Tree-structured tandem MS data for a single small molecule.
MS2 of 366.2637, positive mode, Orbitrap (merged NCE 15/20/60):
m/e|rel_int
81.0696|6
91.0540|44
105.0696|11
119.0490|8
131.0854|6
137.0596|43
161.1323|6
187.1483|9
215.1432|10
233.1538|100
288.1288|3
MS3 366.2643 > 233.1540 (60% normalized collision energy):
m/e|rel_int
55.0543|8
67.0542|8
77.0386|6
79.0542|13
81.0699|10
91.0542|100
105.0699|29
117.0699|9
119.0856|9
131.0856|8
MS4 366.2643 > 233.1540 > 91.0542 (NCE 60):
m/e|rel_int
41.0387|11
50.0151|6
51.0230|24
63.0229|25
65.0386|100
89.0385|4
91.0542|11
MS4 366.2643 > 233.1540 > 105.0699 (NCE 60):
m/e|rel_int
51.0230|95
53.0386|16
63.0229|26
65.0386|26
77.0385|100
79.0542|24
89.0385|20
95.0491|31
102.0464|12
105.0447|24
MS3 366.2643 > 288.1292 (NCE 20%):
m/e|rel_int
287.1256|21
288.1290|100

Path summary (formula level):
C21H36NO4+ -(C6H15NO2)-> C15H21O2+ -(C8H14O2)-> C7H7+
C21H36NO4+ -(C6H15NO2)-> C15H21O2+ -(C7H12O2)-> C8H9+
{"adduct": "[M+NH4]+", "formula": "C21H32O4", "smiles": "C=C(C(=O)O)C1CC(OC(=O)CC(C)CC)C2(C)CCCC(=C)C2C1"}
